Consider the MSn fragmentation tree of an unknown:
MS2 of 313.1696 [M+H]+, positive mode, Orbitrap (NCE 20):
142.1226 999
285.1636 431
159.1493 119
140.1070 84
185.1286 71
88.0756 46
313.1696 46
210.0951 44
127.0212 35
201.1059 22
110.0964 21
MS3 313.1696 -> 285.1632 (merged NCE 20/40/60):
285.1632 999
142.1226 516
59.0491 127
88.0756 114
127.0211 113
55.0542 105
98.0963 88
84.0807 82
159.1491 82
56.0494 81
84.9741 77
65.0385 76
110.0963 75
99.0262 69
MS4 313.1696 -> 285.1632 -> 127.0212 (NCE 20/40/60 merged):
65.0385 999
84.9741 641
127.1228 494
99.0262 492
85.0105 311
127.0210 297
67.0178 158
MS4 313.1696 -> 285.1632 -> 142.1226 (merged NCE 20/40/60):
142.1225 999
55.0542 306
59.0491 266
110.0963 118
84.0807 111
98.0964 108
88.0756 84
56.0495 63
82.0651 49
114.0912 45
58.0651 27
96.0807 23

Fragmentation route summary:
C14H25N4O2S+ -(N2)-> C14H25N2O2S+ -(C6H9NOS)-> C8H16NO+
Based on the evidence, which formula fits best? C14H24N4O2S. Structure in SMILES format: N(C(=O)c1snnc1CCC)C1CCN(CCOC)CC1.
